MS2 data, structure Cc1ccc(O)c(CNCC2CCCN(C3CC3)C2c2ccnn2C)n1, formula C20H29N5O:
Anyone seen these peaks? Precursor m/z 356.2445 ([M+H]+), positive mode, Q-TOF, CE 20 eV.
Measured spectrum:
30-100%: 151.087,356.245
5-30%: 122.061,166.134,206.166,218.166,235.192
0-5%: 231.125,297.171,299.187
Ion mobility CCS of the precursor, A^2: 186.5
